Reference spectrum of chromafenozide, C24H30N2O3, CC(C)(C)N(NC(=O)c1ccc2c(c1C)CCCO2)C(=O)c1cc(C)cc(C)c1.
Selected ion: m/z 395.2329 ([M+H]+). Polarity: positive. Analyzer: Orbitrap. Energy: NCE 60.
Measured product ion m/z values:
91.0540 4 C7H7+
105.0696 3 C8H9+
119.0489 2 C8H7O+
119.0853 4 C9H11+
123.0802 3
133.0646 8 C9H9O+
147.0440 9 C9H7O2+
147.0804 4 C10H11O+
175.0754 100 C11H11O2+
